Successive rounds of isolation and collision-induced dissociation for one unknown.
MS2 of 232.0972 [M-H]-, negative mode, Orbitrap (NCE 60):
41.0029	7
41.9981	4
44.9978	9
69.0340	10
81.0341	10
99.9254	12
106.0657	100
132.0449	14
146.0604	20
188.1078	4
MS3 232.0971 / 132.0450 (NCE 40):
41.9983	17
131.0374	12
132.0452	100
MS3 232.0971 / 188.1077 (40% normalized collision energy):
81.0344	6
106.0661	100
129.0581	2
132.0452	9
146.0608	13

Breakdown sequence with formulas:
C13H14NO3-, minus C5H8O2 gives C8H6NO-
C13H14NO3-, minus CO2 gives C12H14NO-
{"formula": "C13H15NO3", "smiles": "Cc1ccccc1N1CC(C(=O)O)CCC1=O", "name": "1-(2-methylphenyl)-6-oxopiperidine-3-carboxylic acid"}
